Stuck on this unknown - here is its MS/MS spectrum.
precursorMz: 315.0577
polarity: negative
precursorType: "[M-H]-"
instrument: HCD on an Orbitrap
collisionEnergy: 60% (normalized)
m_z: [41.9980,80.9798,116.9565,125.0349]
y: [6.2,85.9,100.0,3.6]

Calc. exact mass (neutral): 316.0648
Which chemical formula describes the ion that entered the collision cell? C13H16ClN2O3S-
Note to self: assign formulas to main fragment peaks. 116.9565 C4H2ClS-; 80.9798 C4HS-; 41.9980 CNO-
Peak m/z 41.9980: CNO-
Loss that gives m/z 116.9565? C9H14N2O3
Do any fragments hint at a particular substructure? 41.9980 = cyanate
MolecularFormula: C13H17ClN2O3S
Note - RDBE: 6
What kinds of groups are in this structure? amide; methoxy; carbamate; piperidine; thiophene; aryl chloride
Connectivity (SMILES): Clc1ccc(C(=O)NCC2CCN(C(=O)OC)CC2)s1
